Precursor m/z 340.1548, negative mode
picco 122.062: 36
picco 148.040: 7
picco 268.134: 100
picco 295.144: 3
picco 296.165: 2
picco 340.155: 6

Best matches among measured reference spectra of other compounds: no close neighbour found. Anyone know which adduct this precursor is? [M-H]-. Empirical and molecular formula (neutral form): C20H23NO4. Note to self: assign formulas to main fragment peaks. 268.134 C17H18NO2-; 148.040 C8H6NO2-; 122.062 C7H8NO-. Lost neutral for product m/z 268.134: C3H4O2. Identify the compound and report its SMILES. Cc1ccc(C(C)C(=O)Nc2ccc(C)c(OC(C)C(=O)O)c2)cc1. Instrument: Bruker timsTOF Pro 2. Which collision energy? 20/40/60 eV combined. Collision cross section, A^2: 199.6.
